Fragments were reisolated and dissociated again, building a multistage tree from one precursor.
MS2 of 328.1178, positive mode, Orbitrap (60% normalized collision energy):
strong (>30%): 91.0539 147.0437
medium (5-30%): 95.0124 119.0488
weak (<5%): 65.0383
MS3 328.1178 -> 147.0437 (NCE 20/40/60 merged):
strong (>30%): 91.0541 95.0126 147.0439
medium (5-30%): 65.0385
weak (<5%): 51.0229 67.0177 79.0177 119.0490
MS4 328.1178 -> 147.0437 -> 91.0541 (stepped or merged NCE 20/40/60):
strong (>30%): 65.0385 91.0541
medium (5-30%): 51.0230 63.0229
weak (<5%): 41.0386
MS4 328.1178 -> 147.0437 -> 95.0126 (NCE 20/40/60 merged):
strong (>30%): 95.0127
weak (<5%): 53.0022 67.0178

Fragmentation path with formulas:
C18H18NO5+ -(C9H11NO3)-> C9H7O2+ -(C2O2)-> C7H7+
C18H18NO5+ -(C9H11NO3)-> C9H7O2+ -(C4H4)-> C5H3O2+
Adduct: [M+H]+
Formula: C18H17NO5
Smiles: COc1ccccc1OCC(=O)NCc1ccc(-c2ccco2)o1
